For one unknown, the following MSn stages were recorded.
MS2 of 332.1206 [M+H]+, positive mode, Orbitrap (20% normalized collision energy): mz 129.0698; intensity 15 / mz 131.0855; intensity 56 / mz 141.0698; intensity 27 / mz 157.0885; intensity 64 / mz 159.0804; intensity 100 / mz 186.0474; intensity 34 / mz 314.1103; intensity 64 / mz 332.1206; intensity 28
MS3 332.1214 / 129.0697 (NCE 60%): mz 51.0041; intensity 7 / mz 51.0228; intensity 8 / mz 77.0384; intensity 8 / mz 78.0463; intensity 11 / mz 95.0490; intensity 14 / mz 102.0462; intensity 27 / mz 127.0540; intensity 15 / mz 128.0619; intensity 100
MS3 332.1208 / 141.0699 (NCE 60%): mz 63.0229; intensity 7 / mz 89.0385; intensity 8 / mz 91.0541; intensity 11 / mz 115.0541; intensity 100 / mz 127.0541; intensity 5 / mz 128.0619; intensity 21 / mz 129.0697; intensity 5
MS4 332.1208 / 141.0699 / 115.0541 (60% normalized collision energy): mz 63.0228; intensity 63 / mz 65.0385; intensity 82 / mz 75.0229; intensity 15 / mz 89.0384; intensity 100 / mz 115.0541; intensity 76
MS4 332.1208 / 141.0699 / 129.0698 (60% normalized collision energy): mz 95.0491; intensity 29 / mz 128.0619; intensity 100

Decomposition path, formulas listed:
C17H16F2N3O2+, minus C7H7F2N3O2 gives C10H9+
C17H16F2N3O2+, minus C6H7F2N3O2 gives C11H9+, minus C2H2 gives C9H7+
C17H16F2N3O2+, minus C6H7F2N3O2 gives C11H9+, minus C gives C10H9+
FORMULA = C17H15F2N3O2
SMILES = O=C(c1cc(C(F)F)ncn1)N1CCC2(C1)OCc1ccccc12
